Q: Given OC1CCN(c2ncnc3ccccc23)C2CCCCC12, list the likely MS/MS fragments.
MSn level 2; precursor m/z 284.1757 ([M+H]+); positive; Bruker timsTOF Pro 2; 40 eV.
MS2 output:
W, below 5% at m/z 79.0546 [C6H7+],93.0705 [C7H9+],129.0456 [C8H5N2+],157.0650,202.0978 [C11H12N3O+].
M, 5-30% at m/z 131.0613 [C8H7N2+],145.0769,146.0722 [C8H8N3+],172.0877 [C10H10N3+],284.1763 [C17H22N3O+].
S, above 30% of base peak at m/z 158.0722 [C9H8N3+].
CCS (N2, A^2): 166.8
